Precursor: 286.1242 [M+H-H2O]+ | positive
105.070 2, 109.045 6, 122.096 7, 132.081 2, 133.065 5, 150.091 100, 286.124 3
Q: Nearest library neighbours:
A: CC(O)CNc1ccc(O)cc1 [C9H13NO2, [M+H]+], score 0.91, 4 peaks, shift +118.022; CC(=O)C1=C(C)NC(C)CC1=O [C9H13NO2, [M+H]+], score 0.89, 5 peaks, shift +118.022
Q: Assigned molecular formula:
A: C17H18FNO3
Q: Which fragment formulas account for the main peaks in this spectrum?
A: 150.091 C9H12NO+, 122.096 C8H12N+, 109.045 C7H6F+
Q: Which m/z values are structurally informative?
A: 109.045 = fluorobenzyl
Q: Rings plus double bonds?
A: 9
Q: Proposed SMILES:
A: O=C(Cc1ccc(F)cc1)NCC(O)(c1ccco1)C1CC1
Q: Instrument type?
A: Orbitrap ID-X
Q: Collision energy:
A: NCE 20%
